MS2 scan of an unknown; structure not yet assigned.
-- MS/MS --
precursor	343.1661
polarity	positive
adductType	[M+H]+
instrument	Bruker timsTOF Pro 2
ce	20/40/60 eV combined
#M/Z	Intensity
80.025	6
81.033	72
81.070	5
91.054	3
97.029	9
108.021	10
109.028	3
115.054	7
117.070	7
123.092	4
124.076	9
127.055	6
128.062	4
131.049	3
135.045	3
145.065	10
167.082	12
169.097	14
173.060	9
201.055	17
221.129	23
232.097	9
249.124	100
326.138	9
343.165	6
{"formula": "C19H22N2O4", "name": "6-methyl-1-[5-(phenoxymethyl)furan-2-carbonyl]piperidine-3-carboxamide", "smiles": "CC1CCC(C(N)=O)CN1C(=O)c1ccc(COc2ccccc2)o1"}
